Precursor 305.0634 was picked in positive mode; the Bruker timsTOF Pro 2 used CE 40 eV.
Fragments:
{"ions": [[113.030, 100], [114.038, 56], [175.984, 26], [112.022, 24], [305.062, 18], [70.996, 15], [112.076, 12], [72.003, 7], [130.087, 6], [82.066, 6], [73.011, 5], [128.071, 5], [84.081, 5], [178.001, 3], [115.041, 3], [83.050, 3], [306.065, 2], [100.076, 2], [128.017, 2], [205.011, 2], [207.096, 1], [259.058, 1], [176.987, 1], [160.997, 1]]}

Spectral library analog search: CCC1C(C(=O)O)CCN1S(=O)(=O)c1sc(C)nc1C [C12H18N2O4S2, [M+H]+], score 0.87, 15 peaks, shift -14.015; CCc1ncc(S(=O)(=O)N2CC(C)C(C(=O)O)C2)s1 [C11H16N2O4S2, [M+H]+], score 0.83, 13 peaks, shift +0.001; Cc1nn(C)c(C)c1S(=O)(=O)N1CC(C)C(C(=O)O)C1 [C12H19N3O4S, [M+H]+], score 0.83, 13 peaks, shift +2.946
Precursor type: [M+H]+
So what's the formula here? C11H16N2O4S2
Identify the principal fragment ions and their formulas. 175.984 C5H6NO2S2+; 130.087 C6H12NO2+; 128.071 C6H10NO2+; 114.038 C5H8NS+; 113.030 C5H7NS+; 112.076 C6H10NO+; 112.022 C5H6NS+; 82.066 C5H8N+
Can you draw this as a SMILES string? Cc1nc(C)c(S(=O)(=O)N2CC(C)C(C(=O)O)C2)s1
